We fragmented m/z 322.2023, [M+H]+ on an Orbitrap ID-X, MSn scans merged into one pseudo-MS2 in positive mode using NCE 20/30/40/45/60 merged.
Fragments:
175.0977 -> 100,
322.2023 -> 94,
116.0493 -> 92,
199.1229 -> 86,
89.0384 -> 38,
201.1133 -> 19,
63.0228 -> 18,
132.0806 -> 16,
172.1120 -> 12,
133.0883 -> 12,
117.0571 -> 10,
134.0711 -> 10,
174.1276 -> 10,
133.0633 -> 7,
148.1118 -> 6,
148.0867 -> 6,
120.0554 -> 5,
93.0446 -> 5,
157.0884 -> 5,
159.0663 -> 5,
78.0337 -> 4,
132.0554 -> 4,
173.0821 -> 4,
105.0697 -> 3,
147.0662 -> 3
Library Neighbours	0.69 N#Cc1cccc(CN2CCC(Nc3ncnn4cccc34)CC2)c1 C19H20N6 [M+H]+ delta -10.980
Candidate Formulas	C15H28FNO5 (-0.4 ppm), C11H24F5N5 (-0.5 ppm), C19H23N5 (-1.0 ppm), C18H27NO4 (+3.2 ppm), C16H24FN5O (-4.6 ppm); 8 CHNOPSFCl formulas within 5 ppm
Formula	C19H23N5
Fragments	175.0977 C9H11N4+; 116.0493 C8H6N+; 89.0384 C7H5+
Rdbe	11
Smiles	Cc1cccc(N2CCN(c3nc4cccnc4n3C)CC2)c1C
Name	1-(2,3-dimethylphenyl)-4-{3-methyl-3H-imidazo[4,5-b]pyridin-2-yl}piperazine
